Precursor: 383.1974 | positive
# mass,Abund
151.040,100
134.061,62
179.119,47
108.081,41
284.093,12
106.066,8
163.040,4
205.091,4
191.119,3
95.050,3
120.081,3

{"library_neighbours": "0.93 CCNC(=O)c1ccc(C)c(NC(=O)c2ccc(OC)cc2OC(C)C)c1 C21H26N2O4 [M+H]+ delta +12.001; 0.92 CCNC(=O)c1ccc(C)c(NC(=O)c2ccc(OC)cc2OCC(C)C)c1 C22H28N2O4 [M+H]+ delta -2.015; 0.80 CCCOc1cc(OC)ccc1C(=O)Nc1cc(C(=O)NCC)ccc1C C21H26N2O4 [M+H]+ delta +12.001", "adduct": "[M+H]+", "formula": "C22H26N2O4", "fragments": "284.093 C16H14NO4+, 179.119 C10H15N2O+, 163.040 C9H7O3+, 151.040 C8H7O3+, 134.061 C8H8NO+, 108.081 C7H10N+, 106.066 C7H8N+", "groups": "amide, methoxy, benzene ring", "smiles": "CCNC(=O)c1ccc(C)c(NC(=O)c2ccc(OC)cc2OCC2CC2)c1", "instrument": "Bruker timsTOF Pro 2", "collision_energy": "40 eV", "ccs": "200.0"}
